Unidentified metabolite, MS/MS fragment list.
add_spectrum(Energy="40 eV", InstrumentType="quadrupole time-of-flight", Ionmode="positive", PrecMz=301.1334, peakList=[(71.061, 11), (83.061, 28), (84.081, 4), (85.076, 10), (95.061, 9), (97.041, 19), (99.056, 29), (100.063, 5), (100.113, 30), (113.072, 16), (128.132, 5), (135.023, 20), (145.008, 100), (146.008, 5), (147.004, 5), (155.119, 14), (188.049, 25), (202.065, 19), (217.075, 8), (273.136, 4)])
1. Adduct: [M+H]+
2. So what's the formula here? C12H20N4O3S
3. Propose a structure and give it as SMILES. CC(C)CN1CCN(S(=O)(=O)c2ccnn2C)CC1=O
